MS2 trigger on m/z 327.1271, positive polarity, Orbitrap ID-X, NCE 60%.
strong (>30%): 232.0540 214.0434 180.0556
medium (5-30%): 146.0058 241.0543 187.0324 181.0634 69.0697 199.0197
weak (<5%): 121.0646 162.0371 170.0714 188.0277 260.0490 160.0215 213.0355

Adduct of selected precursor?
[M+H]+
Which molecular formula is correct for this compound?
C17H18N4OS
Deduced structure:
Cc1cc(C(=O)NC2CCCC2)nc2cc(-c3cccs3)nn12
Annotated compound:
N-CYCLOPENTYL-7-METHYL-2-(THIOPHEN-2-YL)PYRAZOLO[1,5-A]PYRIMIDINE-5-CARBOXAMIDE
